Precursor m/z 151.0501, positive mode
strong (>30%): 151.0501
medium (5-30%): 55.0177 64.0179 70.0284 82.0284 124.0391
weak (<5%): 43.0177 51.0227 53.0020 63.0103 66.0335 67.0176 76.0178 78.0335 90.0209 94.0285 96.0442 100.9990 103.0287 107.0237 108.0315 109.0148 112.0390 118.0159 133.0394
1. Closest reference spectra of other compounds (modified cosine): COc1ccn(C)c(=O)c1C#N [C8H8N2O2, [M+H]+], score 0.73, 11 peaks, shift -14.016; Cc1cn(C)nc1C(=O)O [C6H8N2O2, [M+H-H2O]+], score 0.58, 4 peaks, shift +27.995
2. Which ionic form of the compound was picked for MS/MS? [M+H]+
3. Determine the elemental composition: C7H6N2O2
4. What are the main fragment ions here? 124.0391 C6H6NO2+, 94.0285 C5H4NO+, 82.0284 C4H4NO+, 66.0335 C4H4N+, 64.0179 C4H2N+
5. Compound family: Pyridines and derivatives
6. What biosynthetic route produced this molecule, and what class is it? Alkaloids; Nicotinic acid alkaloids
7. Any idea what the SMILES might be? COc1cc[nH]c(=O)c1C#N
8. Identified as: 3-Pyridinecarbonitrile, 1,2-dihydro-4-methoxy-2-oxo-
9. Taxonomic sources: Ricinus communis
10. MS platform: Orbitrap ID-X, MSn scans merged into one pseudo-MS2
11. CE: stepped or merged NCE 20/40/45/60
